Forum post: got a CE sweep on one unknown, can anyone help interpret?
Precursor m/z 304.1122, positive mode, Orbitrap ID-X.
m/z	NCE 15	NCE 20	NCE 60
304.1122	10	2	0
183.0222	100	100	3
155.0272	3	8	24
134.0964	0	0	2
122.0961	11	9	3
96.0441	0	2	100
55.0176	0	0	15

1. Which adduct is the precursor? [M+H]+
2. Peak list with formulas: 183.0222 C7H7N2O2S+; 155.0272 C6H7N2OS+; 122.0961 C8H12N+
3. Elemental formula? C15H17N3O2S
4. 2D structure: c1cc(C)c(NC(=O)CSc2nc(=O)cc(C)[nH]2)cc1C
